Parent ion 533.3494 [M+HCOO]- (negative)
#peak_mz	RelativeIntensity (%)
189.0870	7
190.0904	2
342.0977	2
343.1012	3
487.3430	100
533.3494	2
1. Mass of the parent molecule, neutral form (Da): 488.3502
2. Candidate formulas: C21H42F2N10O (+0.2 ppm), C30H48O5 (+2.1 ppm), C25H49ClN4O3 (+3.8 ppm), C25H48F4O4 (+4.8 ppm); 27 CHNOPSFCl formulas within 5 ppm
3. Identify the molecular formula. C30H48O5
4. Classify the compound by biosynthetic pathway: Terpenoids / Triterpenoids
5. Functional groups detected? carboxylic acid; alcohol
6. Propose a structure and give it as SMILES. OC1C(O)CC2(C)C(CCC3(C)C2CC=C2C4CC(C)(C)CCC4(C(=O)O)CCC23C)C1(C)CO
7. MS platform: Orbitrap ID-X
8. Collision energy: NCE 15%
